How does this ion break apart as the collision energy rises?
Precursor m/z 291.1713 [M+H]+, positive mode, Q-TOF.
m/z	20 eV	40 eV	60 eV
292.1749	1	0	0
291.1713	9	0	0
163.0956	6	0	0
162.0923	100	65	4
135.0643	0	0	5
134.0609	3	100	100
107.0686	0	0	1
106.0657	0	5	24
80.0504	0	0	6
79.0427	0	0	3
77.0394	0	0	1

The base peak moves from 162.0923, C10H12NO+, at the lowest energy to 134.0609, C8H8NO+, at the highest.
1. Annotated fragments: 162.0923 C10H12NO+, 134.0609 C8H8NO+, 106.0657 C7H8N+
2. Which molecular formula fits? C16H22N2O3
3. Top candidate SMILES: O=C(NC1CCCOC1c1ccncc1)C1CCCOC1
